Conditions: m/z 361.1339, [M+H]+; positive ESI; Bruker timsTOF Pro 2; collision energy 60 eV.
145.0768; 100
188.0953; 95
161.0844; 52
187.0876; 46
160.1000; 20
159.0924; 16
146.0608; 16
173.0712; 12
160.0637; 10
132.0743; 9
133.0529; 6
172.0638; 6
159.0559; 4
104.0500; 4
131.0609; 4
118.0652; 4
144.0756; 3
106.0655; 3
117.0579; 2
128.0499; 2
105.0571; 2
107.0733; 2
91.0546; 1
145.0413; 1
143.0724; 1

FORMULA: C17H20N4O3S
FRAGMENTS: 188.0953 C11H12N2O+, 187.0876 C11H11N2O+, 160.1000 C10H12N2+, 159.0924 C10H11N2+, 145.0768 C9H9N2+
GROUPS: aniline nitrogen; sulfonamide; benzene ring; pyridine; imidazole
SMILES: CCc1cc(=O)c2cc(NS(=O)(=O)c3cn(C(C)C)cn3)ccc2[nH]1
